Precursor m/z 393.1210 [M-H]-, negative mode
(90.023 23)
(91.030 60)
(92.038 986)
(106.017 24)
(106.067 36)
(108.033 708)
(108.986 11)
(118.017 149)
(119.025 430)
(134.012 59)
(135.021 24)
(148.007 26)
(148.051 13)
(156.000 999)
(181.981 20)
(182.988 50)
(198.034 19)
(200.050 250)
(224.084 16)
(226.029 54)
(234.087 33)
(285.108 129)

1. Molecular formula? C15H21F3N4O3S
2. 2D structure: CN(C)S(=O)(=O)c1ccc(NC(=O)N2CCC(C(F)(F)F)C2(C)C)nc1
3. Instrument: Bruker timsTOF Pro 2
4. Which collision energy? 60 eV
5. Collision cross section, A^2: 190.4
